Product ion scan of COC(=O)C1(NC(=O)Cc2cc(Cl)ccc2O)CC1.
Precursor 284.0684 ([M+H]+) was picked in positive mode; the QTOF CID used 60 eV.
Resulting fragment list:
77.040 98
78.047 19
92.027 2
106.043 4
113.016 49
141.011 100
143.075 3
165.010 3
170.060 3
Ion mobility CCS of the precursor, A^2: 161.4
